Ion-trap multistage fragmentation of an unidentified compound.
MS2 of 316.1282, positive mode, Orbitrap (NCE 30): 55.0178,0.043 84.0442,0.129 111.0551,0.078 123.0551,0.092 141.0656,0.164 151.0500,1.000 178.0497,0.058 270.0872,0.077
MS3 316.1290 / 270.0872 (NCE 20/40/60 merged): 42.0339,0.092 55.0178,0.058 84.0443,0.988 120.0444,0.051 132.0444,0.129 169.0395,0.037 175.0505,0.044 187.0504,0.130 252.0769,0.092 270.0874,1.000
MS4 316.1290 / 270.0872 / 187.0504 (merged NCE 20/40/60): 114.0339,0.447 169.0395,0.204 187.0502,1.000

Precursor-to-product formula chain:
C16H18N3O4+, minus C2H6O gives C14H12N3O3+
1. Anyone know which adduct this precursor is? [M+H]+
2. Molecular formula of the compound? C16H17N3O4
3. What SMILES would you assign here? CCOC(=O)c1ccccc1NC(=O)Cn1cnc(C)cc1=O
